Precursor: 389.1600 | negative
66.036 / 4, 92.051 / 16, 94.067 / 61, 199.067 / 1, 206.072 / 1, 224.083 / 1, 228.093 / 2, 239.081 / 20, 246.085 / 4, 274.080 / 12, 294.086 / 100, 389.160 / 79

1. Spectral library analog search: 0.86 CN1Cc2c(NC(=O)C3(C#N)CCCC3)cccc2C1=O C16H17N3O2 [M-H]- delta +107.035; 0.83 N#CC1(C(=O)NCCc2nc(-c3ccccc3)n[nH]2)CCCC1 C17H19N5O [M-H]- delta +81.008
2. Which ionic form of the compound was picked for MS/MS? [M-H]-
3. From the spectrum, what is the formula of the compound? C20H21F3N4O
4. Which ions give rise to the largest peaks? 294.086 C14H11F3N3O-; 274.080 C14H10F2N3O-; 246.085 C13H10F2N3-; 239.081 C12H10F3N2-; 92.051 C6H6N-
5. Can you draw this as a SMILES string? n1c(C)cc(C)n1-c1ccc(CNC(=O)C2(C#N)CCCC2)c(C(F)(F)F)c1
6. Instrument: Bruker timsTOF Pro 2
7. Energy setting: stepped 20/40/60 eV
8. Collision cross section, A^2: 201.3
